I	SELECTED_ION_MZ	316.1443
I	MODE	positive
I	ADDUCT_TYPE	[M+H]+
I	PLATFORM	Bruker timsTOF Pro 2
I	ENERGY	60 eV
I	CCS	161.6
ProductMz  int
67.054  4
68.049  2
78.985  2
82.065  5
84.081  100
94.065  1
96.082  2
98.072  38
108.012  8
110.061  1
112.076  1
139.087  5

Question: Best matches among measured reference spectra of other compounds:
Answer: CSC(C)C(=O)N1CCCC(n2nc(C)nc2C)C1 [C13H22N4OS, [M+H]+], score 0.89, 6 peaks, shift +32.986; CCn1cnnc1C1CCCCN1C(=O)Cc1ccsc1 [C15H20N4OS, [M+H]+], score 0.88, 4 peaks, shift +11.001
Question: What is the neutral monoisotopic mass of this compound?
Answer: 315.1365
Question: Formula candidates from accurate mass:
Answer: C13H27Cl2NO3 (+0.7 ppm), C12H21N5O3S (+1.6 ppm), C14H19F2N3O3 (-7.7 ppm), C9H23Cl2N7O (+9.2 ppm); 37 CHNOPSFCl formulas within 10 ppm
Question: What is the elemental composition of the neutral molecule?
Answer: C12H21N5O3S
Question: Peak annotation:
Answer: 139.087 C7H11N2O+, 108.012 C2H6NO2S+, 98.072 C4H8N3+, 84.081 C5H10N+, 82.065 C5H8N+
Question: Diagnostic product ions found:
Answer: 84.081 = tetrahydropyridinium (piperidine type)
Question: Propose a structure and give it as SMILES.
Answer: Cc1nc(C)n(C2CCCN(C(=O)CNS(C)(=O)=O)C2)n1
